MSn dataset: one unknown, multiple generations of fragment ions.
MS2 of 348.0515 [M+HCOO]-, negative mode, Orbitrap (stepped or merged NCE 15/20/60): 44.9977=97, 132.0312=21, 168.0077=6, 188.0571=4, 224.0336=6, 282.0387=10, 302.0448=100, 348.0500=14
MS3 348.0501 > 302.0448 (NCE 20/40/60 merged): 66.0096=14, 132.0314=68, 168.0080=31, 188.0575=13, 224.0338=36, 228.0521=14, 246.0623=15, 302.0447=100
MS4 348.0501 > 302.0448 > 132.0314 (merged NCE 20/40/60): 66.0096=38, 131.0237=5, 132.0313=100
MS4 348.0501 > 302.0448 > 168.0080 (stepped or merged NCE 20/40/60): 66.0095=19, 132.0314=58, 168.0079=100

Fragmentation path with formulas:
C11H12ClFN5O5- -(CH2O2)-> C10H10ClFN5O3- -(C5H8ClFO3)-> C5H2N5-
C11H12ClFN5O5- -(CH2O2)-> C10H10ClFN5O3- -(C5H7FO3)-> C5H3ClN5-
1. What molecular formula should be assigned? C10H11ClFN5O3
2. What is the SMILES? Nc1nc(Cl)nc2c1ncn2C1OC(CO)C(O)C1F
3. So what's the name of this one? Clofarabine
